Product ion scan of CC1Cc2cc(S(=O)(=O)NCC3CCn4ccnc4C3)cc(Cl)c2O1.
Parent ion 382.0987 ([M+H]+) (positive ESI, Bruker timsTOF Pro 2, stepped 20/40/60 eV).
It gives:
83.0611 3
103.0548 5
121.0765 35
167.0262 14
183.0211 10
214.9935 3
230.9883 6
382.0996 100
